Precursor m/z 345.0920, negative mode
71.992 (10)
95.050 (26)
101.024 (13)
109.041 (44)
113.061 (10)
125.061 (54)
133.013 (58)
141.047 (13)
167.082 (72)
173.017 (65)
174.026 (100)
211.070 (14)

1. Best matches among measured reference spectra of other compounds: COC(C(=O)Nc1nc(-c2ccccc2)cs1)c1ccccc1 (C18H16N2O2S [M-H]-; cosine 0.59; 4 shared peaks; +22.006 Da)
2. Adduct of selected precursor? [M-H]-
3. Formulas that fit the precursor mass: C17H18N2O4S (+1.6 ppm), C12H16ClF5N4 (+2.6 ppm), C12H24FO6PS (-6.5 ppm), C13H14N8O2S (+9.3 ppm); 94 CHNOPSFCl formulas within 10 ppm
4. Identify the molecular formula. C17H18N2O4S
5. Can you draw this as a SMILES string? O=C(O)CCC1CC(C(=O)Nc2nc(-c3ccccc3)cs2)CO1
6. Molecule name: 3-{4-[(4-phenyl-1,3-thiazol-2-yl)carbamoyl]oxolan-2-yl}propanoic acid
7. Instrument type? Bruker timsTOF Pro 2
8. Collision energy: 60 eV
9. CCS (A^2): 181.2
